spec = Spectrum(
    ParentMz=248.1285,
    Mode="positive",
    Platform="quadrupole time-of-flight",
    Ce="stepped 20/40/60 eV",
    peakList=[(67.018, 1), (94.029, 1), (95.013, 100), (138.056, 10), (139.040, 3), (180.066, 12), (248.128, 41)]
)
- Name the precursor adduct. [M+H-H2O]+
- Candidate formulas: C14H19NO4 (+1.4 ppm), C7H16F5N5 (-3.0 ppm), C9H20ClN5O2 (+4.7 ppm); 12 CHNOPSFCl formulas within 10 ppm
- Identify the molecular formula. C14H19NO4
- functional_groups: amide; alcohol; morpholine; furan
- Resolved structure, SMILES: O=C(c1ccoc1)N1CCOCC1C1CCCC1O
